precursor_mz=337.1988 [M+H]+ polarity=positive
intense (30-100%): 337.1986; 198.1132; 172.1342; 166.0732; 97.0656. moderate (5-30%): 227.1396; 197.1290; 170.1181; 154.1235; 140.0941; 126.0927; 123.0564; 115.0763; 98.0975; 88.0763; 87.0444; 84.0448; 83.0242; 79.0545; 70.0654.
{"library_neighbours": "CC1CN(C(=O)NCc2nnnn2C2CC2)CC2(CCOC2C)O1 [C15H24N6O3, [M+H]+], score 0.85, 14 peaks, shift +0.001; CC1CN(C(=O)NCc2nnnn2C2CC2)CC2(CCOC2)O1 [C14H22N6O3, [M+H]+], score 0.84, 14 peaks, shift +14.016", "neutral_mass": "336.1910", "formula": "C15H24N6O3", "smiles": "CC1CN(C(=O)NCc2nnnn2C2CC2)CC2(CCCOC2)O1", "name": "N-[(1-cyclopropyl-1H-1,2,3,4-tetrazol-5-yl)methyl]-2-methyl-1,8-dioxa-4-azaspiro[5.5]undecane-4-carboxamide", "instrument": "Bruker timsTOF Pro 2", "collision_energy": "stepped 20/40/60 eV", "ccs": "176.7"}
